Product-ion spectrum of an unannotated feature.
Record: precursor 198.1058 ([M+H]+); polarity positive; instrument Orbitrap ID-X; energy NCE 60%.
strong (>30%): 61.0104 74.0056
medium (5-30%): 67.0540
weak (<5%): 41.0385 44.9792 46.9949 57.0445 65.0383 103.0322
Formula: C9H15N3S
Smiles: C#CC(C)(C)N1CN=C(SC)NC1
